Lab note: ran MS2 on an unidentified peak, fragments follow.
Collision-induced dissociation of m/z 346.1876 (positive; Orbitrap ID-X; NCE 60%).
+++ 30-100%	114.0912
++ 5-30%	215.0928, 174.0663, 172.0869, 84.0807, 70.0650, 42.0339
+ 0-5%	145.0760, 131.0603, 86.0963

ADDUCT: [M+H]+
FORMULA: C17H23N5O3
GROUPS: tertiary amine; carbamate; pyridine; morpholine; pyrazole
SMILES: Cn1cc(-c2cc(CNC(=O)OCCN3CCOCC3)ccn2)cn1
